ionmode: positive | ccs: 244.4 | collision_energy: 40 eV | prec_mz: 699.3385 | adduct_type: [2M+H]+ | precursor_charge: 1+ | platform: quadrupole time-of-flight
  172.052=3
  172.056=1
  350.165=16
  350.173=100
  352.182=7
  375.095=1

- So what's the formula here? C18H19N7O
- Canonical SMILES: O=C(c1ccc(-n2cccn2)nc1)N1CCCN(c2cccnn2)CC1
- Assigned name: 1-[6-(1H-pyrazol-1-yl)pyridine-3-carbonyl]-4-(pyridazin-3-yl)-1,4-diazepane
